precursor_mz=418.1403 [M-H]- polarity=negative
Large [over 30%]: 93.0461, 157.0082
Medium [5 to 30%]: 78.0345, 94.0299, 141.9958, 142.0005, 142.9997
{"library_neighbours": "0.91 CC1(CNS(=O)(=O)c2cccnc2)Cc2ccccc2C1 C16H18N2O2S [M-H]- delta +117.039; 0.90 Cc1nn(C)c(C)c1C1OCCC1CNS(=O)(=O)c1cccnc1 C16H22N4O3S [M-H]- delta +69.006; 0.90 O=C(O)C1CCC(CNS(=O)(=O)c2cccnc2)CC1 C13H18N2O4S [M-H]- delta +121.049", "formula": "C18H24F3N3O3S", "fragments": "157.0082 C5H5N2O2S-, 141.9958 C5H4NO2S-, 94.0299 C5H4NO-", "smiles": "O=C(NC1CCC(C(F)(F)F)CC1)C1CCN(S(=O)(=O)c2cccnc2)CC1", "instrument": "Bruker timsTOF Pro 2", "collision_energy": "60 eV", "ccs": "189.0"}
